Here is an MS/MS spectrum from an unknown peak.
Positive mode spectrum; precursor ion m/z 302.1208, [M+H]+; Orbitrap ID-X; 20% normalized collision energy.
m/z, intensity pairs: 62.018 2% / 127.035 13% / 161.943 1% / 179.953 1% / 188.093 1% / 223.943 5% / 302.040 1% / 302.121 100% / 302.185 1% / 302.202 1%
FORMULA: C15H13F2N5
SMILES: Fc1cccc(F)c1CNc1ncnc2c1ncn2C1CC1
